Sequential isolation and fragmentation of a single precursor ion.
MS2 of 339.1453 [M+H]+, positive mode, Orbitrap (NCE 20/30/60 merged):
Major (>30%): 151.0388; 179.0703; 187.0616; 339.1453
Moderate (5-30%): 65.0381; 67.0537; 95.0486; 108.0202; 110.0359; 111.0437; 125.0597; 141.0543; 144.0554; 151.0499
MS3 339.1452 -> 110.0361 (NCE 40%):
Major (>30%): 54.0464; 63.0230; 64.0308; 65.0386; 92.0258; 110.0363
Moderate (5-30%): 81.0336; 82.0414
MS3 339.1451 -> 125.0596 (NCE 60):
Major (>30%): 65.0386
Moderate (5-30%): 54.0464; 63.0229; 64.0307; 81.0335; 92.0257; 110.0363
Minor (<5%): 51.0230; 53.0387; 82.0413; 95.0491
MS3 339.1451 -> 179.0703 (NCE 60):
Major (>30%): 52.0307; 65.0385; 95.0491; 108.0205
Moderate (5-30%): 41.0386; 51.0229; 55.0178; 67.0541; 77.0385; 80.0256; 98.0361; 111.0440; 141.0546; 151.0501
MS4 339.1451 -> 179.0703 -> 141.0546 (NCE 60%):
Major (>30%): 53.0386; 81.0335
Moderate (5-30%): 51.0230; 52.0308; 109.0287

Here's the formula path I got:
C18H19N4O3+ -(C11H10N4O)-> C7H9O2+
C18H19N4O3+ -(C8H8N4)-> C10H11O3+ -(C3H2)-> C7H9O3+
- Neutral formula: C18H18N4O3
- Can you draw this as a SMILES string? CCOc1ccc(C(=O)Nc2cccc(-c3ncn[nH]3)c2)cc1OC
